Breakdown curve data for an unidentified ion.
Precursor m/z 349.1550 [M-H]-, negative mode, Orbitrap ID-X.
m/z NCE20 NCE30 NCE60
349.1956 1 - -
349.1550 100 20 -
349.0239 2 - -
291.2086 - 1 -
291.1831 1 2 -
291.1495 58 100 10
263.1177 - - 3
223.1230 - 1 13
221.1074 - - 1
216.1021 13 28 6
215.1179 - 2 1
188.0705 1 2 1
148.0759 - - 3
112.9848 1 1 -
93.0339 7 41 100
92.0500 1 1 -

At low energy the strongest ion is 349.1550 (C21H21N2O3-), but at high energy 93.0339 (C6H5O-) outgrows it.
Fragments	291.1495 C19H19N2O-; 223.1230 C15H15N2-; 93.0339 C6H5O-
Formula	C21H22N2O3
Smiles	C1(C(=O)N2CCCc3ccc(NC(=O)COc4ccccc4)cc32)CC1
